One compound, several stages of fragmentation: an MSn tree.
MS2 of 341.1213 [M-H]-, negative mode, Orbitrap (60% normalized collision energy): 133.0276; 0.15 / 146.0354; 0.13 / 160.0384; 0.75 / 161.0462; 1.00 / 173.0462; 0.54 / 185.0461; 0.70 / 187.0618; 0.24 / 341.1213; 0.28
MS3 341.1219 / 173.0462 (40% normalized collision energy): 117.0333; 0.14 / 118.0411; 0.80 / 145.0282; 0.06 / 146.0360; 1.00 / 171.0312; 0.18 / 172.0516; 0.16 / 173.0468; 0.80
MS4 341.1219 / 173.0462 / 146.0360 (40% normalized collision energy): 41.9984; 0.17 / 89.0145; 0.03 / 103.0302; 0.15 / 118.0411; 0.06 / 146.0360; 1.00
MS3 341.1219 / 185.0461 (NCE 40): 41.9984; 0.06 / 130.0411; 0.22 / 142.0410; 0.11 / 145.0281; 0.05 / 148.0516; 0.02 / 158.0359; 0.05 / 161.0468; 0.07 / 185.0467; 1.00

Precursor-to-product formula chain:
C18H15F2N4O-, minus C10H10F2 gives C8H5N4O-, minus CHN gives C7H4N3O-
C18H15F2N4O-, minus C9H10F2 gives C9H5N4O-
formula: C18H16F2N4O
smiles: O=c1[nH]cnc2c(N3CCC(c4ccc(F)c(F)c4)CC3)nccc12
